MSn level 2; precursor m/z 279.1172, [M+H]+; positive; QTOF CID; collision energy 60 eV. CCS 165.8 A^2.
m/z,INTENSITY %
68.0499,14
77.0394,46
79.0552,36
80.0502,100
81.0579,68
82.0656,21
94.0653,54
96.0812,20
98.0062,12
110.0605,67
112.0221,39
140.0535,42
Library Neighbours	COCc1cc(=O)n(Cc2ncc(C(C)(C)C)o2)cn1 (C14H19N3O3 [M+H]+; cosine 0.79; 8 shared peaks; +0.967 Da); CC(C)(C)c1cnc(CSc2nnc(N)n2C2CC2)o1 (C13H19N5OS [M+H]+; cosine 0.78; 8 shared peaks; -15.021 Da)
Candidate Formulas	C14H18N2O2S (+3.7 ppm), C7H18F3N4O2P (-7.3 ppm), C9H16F2N6S (-9.3 ppm); 28 CHNOPSFCl formulas within 10 ppm
Formula	C14H18N2O2S
Smiles	CC(C)c1cnc(Cn2c3c(sc2=O)CCCC3)o1
